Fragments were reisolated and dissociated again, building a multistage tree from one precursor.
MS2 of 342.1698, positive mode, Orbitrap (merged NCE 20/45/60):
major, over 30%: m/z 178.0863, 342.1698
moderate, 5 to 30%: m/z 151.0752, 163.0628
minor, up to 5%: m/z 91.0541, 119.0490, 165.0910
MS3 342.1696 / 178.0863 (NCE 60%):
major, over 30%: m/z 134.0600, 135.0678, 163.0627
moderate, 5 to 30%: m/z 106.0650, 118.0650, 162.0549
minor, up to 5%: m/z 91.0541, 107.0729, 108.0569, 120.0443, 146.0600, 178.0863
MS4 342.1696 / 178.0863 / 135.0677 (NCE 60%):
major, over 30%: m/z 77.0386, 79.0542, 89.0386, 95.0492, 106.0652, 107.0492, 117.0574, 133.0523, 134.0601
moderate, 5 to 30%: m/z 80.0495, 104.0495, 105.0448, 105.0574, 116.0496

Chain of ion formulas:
C20H24NO4+, minus C10H12O2 gives C10H12NO2+, minus C2H3O gives C8H9NO+
Question: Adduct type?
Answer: [M+H]+
Question: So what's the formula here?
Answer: C20H23NO4
Question: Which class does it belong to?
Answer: Alkaloids and derivatives > Protoberberine alkaloids and derivatives
Question: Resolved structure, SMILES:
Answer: COc1cc2c(cc1O)CCN1Cc3c(ccc(OC)c3OC)CC21
Question: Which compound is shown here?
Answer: (+)-Corypalmine
